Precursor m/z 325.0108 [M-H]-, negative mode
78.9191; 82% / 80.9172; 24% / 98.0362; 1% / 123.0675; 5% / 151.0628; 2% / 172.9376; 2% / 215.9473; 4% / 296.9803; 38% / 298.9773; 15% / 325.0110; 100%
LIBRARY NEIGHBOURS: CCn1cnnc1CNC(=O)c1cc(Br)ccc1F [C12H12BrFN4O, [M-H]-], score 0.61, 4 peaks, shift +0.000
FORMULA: C12H12BrFN4O
FRAGMENTS: 296.9803 C10H7BrFN4O-, 123.0675 C5H7N4-, 78.9191 Br-
DIAGNOSTIC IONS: 78.9191 = bromide
GROUPS: amide; benzene ring; aryl fluoride; aryl bromide
SMILES: CCn1cnnc1CNC(=O)c1cc(F)cc(Br)c1
INSTRUMENT: Bruker timsTOF Pro 2
COLLISION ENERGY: 20/40/60 eV combined
CCS: 164.6
